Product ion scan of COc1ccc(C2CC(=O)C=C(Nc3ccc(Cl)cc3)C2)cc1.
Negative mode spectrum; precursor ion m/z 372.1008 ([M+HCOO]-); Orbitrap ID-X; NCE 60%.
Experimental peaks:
strong (>30%): 282.068 310.063
medium (5-30%): 119.050 126.011 164.026 185.060 204.021 218.037 268.053 275.094 311.070 326.094
weak (<5%): 132.058
